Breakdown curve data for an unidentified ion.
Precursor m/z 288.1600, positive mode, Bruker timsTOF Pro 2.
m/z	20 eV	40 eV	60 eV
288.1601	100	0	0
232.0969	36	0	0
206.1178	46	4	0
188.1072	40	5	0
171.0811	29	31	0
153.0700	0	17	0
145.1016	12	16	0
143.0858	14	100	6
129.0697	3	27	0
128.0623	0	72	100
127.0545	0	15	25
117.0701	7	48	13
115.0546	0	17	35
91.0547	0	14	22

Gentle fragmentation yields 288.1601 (C17H22NO3+) as the main ion, while stronger fragmentation makes 128.0623 (C10H8+) the main ion.
1. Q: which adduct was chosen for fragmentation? [M+H]+
2. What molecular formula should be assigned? C17H21NO3
3. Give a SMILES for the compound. O=C(O)c1ccccc1C1CCN(C(=O)CC2CC2)CC1
4. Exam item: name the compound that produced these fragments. 2-[1-(2-cyclopropylacetyl)piperidin-4-yl]benzoic acid
